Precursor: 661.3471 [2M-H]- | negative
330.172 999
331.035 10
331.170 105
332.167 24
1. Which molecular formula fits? C19H25NO4
2. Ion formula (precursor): C38H49N2O8-
3. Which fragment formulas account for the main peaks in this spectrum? 330.172 C19H24NO4-
4. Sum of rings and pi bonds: 8
5. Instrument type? Bruker timsTOF Pro 2
6. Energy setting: 20 eV
